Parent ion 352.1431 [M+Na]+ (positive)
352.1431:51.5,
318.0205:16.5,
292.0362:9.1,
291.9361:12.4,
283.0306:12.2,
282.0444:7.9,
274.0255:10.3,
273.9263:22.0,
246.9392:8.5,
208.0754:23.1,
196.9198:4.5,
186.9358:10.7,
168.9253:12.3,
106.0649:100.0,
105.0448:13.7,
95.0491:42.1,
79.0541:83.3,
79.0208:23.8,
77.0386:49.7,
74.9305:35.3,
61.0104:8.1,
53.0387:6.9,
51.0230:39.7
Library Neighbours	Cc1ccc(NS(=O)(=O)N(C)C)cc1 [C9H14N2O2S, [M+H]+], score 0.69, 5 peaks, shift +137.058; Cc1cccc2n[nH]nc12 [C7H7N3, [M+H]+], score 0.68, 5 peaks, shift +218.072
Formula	C18H20FN3O2
Fragments	106.0649 C7H8N+, 105.0448 C6H5N2+, 95.0491 C6H7O+, 79.0541 C6H7+, 77.0386 C6H5+, 53.0387 C4H5+, 51.0230 C4H3+
Smiles	Cc1cccc(OCC2CCCN(C(=O)c3ccncc3F)C2)n1
Instrument	Orbitrap ID-X, MSn scans merged into one pseudo-MS2
Collision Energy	stepped or merged NCE 20/30/40/60
